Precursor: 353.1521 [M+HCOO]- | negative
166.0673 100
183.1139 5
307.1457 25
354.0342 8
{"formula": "C16H21FN2O3", "fragments": "307.1457 C16H20FN2O3-, 183.1139 C9H15N2O2-, 166.0673 C9H9FNO-", "smiles": "CC1(C)COCC1NC(=O)N1CCOc2cc(F)ccc2C1", "instrument": "Bruker timsTOF Pro 2", "collision_energy": "20 eV", "ccs": "180.3"}
